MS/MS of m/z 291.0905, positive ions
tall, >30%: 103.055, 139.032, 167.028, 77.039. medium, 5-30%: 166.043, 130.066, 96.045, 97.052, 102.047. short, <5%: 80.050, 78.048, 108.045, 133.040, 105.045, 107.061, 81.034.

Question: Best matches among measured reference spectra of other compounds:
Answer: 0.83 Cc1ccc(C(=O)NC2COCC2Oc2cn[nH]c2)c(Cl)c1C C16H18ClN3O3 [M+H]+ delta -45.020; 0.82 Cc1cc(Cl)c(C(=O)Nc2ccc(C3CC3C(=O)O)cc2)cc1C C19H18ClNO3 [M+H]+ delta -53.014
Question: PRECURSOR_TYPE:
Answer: [M+H]+
Question: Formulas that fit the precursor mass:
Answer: C9H19FO7S (-1.1 ppm), C15H15ClN2O2 (+3.5 ppm), C10H15FN4O3S (-5.7 ppm), C10H13ClF2N6 (-9.0 ppm); 48 CHNOPSFCl formulas within 10 ppm
Question: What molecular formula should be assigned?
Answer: C15H15ClN2O2
Question: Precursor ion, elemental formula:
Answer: C15H16ClN2O2+
Question: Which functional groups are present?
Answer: amide; benzene ring; pyridine; aryl chloride
Question: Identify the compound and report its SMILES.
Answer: Cc1cc(Cl)c(C(=O)Nc2c[nH]c(=O)c(C)c2)cc1C
Question: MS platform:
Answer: Bruker timsTOF Pro 2
Question: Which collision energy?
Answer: 60 eV
Question: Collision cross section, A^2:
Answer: 172.2
